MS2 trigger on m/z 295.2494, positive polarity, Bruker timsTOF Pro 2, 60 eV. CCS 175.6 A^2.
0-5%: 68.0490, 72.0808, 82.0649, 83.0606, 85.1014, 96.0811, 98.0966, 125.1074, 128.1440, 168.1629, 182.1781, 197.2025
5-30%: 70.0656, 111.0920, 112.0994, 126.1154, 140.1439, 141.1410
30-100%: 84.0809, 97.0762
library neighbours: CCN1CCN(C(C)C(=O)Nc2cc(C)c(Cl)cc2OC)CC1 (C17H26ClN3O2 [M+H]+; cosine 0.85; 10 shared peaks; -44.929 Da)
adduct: [M+H]+
formula: C16H30N4O
rdbe: 4
smiles: CCc1nnc(C(C)N2CCN(CCC(C)(C)C)CC2)o1
